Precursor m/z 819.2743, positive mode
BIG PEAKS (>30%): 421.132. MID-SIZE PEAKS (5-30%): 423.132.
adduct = [2M+Na]+
formula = C20H22N4O3S
rdbe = 12
instrument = Bruker timsTOF Pro 2
collision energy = 20 eV
ccs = 269.4
